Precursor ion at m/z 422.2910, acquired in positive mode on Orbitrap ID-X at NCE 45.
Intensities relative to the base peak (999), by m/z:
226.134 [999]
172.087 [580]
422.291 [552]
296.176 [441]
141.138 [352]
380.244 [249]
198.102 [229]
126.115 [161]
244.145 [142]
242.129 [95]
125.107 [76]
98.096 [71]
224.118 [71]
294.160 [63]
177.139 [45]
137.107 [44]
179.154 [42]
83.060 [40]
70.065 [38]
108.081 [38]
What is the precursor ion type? [M+H]+. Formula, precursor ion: C25H36N5O+. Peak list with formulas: 296.176 C18H22N3O+; 226.134 C14H16N3+; 172.087 C10H10N3+. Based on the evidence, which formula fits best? C25H35N5O. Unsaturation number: 11. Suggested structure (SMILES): Cc1nnc(N2CCC(OCC#CCN3CCN(C(C)C)CC3)CC2)c2ccccc12. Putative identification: 1-methyl-4-[4-({4-[4-(propan-2-yl)piperazin-1-yl]but-2-yn-1-yl}oxy)piperidin-1-yl]phthalazine.
